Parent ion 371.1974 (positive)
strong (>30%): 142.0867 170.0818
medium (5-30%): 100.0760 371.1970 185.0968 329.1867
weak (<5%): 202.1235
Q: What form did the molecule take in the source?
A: [M+H]+
Q: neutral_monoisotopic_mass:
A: 370.1893
Q: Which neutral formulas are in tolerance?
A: C14H32ClN4O3P (+0.2 ppm), C21H26N2O4 (+2.3 ppm), C20H31ClO4 (-2.6 ppm), C16H27ClN6O2 (+4.7 ppm), C18H36ClFS2 (-8.0 ppm); 59 CHNOPSFCl formulas within 10 ppm
Q: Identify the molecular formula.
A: C21H26N2O4
Q: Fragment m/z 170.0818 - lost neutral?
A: C13H15NO
Q: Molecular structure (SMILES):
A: COc1ccc2ccccc2c1CCNC(=O)C1CC(OC)CN1C(C)=O
Q: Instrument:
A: Bruker timsTOF Pro 2
Q: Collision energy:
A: 20 eV
Q: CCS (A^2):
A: 183.0
